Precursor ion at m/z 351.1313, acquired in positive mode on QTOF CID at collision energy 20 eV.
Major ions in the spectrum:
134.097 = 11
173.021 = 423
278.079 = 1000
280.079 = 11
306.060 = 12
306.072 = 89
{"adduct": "[M+H]+", "neutral_mass": "350.1242", "precursor_ion": "C18H18F3N2O2+", "fragments": "306.072 C16H11F3NO2+; 278.079 C15H11F3NO+; 173.021 C8H4F3O+", "neutral_losses": "C2H7N (dimethylamine or ethylamine) to 306.072", "formula": "C18H17F3N2O2", "rdbe": "10", "groups": "amide; benzene ring; trifluoromethyl", "smiles": "N(C(=O)c1ccccc1C(F)(F)F)C(C(=O)N(C)C)c1ccccc1", "name": "N,N-dimethyl-2-phenyl-2-{[2-(trifluoromethyl)phenyl]formamido}acetamide"}
